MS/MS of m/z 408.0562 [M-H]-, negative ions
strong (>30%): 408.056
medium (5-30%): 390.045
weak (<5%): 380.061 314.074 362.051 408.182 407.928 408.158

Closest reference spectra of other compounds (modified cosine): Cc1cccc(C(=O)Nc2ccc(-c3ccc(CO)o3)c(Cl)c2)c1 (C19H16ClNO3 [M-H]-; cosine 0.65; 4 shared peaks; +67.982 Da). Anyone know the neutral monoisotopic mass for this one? 409.0651. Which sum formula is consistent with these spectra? C14H15F3N3O6P. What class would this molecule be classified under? Diazanaphthalenes / Benzodiazines. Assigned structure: O=c1[nH]c2cc(C(F)(F)F)c(N3CCOCC3)cc2n(CP(=O)(O)O)c1=O. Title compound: Fanapanel. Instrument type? Orbitrap ID-X. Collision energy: NCE 20.
